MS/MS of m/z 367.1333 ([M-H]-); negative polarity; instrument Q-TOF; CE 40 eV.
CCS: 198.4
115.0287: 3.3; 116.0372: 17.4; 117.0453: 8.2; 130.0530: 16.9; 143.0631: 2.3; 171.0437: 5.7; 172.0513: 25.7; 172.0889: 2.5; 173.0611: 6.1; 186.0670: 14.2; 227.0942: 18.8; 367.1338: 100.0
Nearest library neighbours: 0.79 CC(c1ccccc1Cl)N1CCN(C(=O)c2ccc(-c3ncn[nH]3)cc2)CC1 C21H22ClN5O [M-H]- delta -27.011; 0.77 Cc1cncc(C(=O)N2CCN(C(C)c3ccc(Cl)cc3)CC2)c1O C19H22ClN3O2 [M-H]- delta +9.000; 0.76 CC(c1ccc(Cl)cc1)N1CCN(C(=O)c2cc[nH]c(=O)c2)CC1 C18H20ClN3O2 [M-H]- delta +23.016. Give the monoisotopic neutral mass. 368.1404. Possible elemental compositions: C20H21ClN4O (+0.5 ppm), C15H18F2N6O3 (-0.7 ppm), C14H22F6O4 (-4.5 ppm), C15H27ClFN2O3P (-7.1 ppm); 99 CHNOPSFCl formulas within 10 ppm. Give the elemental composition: C20H21ClN4O. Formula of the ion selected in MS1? C20H20ClN4O-. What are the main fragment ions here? 227.0942 C12H11N4O-, 186.0670 C10H8N3O-, 172.0513 C9H6N3O-, 117.0453 C7H5N2-, 116.0372 C7H4N2-, 115.0287 C7H3N2-. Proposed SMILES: CC(c1ccc(Cl)cc1)N1CCN(C(=O)c2ccc3cc[nH]c3n2)CC1. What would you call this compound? 1-[1-(4-chlorophenyl)ethyl]-4-{1H-pyrrolo[2,3-b]pyridine-6-carbonyl}piperazine.
